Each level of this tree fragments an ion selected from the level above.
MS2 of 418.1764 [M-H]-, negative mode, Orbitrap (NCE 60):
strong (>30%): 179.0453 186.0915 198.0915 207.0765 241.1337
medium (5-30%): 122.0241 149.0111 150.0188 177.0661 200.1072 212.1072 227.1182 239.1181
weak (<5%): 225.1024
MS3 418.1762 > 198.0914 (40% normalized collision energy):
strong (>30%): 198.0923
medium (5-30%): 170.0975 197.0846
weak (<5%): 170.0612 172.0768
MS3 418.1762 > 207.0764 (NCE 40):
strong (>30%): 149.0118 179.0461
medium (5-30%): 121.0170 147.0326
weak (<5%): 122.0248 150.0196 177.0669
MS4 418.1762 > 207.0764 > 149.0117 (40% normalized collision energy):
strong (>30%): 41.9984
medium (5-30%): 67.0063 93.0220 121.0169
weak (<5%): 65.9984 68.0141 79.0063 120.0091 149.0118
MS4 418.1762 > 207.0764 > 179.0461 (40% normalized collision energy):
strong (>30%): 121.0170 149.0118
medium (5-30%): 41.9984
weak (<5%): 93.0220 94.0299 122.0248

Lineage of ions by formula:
C24H24N3O4- -(C11H12N2O3)-> C13H12NO-
C24H24N3O4- -(C14H13NO)-> C10H11N2O3- -(C3H8N)-> C7H3NO3-
C24H24N3O4- -(C14H13NO)-> C10H11N2O3- -(C2H4)-> C8H7N2O3-
formula	C24H25N3O4
smiles	Cc1cc(C)c2[nH]c3c(c(=O)c2c1)CN(CC(=O)Nc1ccc2c(c1)OCCO2)CC3
